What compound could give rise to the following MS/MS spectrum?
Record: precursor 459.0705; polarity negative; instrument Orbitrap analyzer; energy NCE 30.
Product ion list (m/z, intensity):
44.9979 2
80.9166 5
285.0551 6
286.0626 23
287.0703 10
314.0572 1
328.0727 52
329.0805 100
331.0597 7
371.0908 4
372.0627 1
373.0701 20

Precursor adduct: [M-H]-. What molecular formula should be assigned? C25H16O9. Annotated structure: CC(=O)Oc1ccc2c(c1)Oc1cc(OC(C)=O)ccc1C21OC(=O)c2ccc(C(=O)O)cc21. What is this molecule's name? 6-Carboxyfluorescein diacetate.
